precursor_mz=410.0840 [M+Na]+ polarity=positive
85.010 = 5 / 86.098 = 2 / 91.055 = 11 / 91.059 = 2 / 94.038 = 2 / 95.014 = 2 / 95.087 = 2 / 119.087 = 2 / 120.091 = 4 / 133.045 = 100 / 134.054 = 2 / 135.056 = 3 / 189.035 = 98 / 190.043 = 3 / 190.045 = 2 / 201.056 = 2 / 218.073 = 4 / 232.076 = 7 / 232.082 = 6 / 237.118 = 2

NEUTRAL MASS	387.0941
FORMULA	C20H18FNO4S
FRAGMENTS	190.043 C11H7FO2+; 189.035 C11H6FO2+; 133.045 C9H6F+
SMILES	O=C(NCCS(=O)(=O)Cc1ccccc1)c1ccc(-c2ccccc2F)o1
INSTRUMENT	Bruker timsTOF Pro 2
COLLISION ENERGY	60 eV
CCS	198.7
